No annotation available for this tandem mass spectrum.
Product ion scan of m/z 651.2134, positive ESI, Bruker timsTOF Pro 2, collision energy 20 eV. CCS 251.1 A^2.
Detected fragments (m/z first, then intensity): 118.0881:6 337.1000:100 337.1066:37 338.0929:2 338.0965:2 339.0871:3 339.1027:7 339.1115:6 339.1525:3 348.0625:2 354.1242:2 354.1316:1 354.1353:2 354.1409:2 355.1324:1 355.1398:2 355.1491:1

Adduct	[2M+Na]+
Neutral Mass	314.1123
Precursor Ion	C28H44N4NaO4S4+
Formula	C14H22N2O2S2
Rdbe	5
Groups	sulfonamide, piperidine, thiazole
Smiles	O=S(=O)(CC1CCCC1)N1CCCCC1c1nccs1
